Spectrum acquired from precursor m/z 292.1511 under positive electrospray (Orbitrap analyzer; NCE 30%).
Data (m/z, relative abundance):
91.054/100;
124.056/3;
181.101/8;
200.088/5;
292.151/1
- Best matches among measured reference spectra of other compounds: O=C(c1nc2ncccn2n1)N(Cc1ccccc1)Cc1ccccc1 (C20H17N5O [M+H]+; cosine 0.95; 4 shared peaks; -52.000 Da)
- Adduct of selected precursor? [M+H]+
- Exact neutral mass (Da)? 291.1435
- What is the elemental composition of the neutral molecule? C17H19F2NO
- Label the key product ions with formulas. 200.088 C10H12F2NO+; 181.101 C14H13+; 124.056 C4H8F2NO+; 91.054 C7H7+
- Ring/double-bond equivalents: 8
- Substructures: alcohol, tertiary amine, benzene ring
- Structure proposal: C(c1ccccc1)N(Cc1ccccc1)CC(F)(F)CO
